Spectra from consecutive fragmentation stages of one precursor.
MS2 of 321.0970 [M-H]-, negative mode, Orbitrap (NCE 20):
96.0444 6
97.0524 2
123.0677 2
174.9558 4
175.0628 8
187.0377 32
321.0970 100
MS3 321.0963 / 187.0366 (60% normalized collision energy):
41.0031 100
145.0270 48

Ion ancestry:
C15H12F3N4O-, minus C3H7FN4O gives C12H5F2-
formula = C15H13F3N4O
smiles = Cc1nc(NCc2ccc(-c3cccc(C(F)(F)F)c3)o2)n[nH]1
